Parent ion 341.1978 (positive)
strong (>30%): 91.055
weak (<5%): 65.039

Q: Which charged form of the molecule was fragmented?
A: [M+H]+
Q: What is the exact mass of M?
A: 340.1899
Q: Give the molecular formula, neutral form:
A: C19H24N4O2
Q: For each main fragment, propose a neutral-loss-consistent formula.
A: 91.055 C7H7+, 65.039 C5H5+
Q: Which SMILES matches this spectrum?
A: CC(OCc1ccccc1)C(=O)N1CCC(Nc2cccnn2)CC1
Q: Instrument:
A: Bruker timsTOF Pro 2
Q: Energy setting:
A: 60 eV
Q: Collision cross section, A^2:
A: 172.9
